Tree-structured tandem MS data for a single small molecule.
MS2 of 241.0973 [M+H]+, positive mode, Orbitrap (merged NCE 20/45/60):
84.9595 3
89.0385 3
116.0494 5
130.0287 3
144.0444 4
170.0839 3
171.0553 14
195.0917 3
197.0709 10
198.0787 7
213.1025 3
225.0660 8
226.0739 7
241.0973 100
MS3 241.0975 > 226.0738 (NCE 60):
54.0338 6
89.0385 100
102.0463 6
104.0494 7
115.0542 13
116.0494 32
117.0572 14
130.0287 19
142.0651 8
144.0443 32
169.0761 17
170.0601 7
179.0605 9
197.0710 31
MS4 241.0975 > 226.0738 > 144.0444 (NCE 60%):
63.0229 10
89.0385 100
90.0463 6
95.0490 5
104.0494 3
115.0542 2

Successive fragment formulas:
C14H13N2O2+ -(CH3)-> C13H10N2O2+
Based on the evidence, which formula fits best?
C14H12N2O2
Inferred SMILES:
CC(C)c1nc2c([nH]1)C(=O)C(=O)c1ccccc1-2
